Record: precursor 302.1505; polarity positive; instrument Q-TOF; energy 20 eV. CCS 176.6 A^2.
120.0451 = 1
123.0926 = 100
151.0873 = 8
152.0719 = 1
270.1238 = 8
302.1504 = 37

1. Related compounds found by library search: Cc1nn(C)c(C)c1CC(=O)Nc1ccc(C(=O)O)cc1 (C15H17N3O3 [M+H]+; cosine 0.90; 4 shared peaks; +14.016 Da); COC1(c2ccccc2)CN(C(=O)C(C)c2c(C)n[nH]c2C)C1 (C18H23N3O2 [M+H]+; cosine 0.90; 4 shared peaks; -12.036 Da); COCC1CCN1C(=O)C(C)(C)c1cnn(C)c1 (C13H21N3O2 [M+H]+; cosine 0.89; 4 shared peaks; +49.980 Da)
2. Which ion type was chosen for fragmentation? [M+H]+
3. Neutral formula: C16H19N3O3
4. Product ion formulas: 270.1238 C15H16N3O2+, 151.0873 C8H11N2O+, 123.0926 C7H11N2+
5. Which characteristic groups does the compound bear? ester, amide, methoxy, benzene ring, pyrazole
6. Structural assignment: COC(=O)c1ccccc1NC(=O)Cc1c(C)nn(C)c1C
